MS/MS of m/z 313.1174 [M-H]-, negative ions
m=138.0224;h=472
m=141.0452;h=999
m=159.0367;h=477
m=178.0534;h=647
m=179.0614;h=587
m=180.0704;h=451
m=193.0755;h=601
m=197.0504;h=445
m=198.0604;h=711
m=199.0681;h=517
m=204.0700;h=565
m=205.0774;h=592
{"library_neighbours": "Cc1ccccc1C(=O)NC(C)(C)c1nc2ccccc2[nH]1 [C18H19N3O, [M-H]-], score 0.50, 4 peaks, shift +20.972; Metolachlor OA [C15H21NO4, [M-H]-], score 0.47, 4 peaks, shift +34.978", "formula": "C15H17F3N2O2", "fragments": "193.0755 C13H9N2-; 179.0614 C12H7N2-; 178.0534 C12H6N2-; 159.0367 C9H4FN2-", "rdbe": "7", "smiles": "N#Cc1ccc(C(F)(F)F)c(NCC2(CCO)CCOC2)c1", "name": "3-({[3-(2-hydroxyethyl)oxolan-3-yl]methyl}amino)-4-(trifluoromethyl)benzonitrile", "instrument": "Bruker timsTOF Pro 2", "collision_energy": "60 eV", "ccs": "165.0"}
